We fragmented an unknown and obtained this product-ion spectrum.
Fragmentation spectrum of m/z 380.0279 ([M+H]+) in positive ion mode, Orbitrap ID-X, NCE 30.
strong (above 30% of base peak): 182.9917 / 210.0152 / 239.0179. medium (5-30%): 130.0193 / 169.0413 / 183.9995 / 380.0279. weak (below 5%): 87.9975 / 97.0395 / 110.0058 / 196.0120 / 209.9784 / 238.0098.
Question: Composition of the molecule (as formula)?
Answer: C16H14ClN3O2S2
Question: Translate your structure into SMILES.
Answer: Cc1cc(Cl)ccc1OC(C)C(=O)Nc1nnc(-c2cccs2)s1
